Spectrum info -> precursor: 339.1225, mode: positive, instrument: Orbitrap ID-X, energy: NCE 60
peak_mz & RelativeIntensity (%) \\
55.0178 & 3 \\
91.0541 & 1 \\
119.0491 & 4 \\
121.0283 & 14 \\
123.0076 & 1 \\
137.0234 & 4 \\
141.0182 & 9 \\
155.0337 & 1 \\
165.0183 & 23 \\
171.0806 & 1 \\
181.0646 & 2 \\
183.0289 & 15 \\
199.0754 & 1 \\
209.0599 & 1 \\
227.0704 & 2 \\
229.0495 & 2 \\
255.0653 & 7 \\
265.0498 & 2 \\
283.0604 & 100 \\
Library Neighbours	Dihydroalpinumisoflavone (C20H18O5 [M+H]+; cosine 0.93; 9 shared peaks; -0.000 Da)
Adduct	[M+H]+
Formula	C20H18O5
Class	Phenylpropanoids and polyketides / Isoflavonoids
Np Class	Shikimates and Phenylpropanoids > Isoflavonoids > Isoflavones
Smiles	CC(C)=CCc1c(O)cc2occ(-c3ccc(O)cc3)c(=O)c2c1O
Name	Wighteone
Main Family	Fabaceae
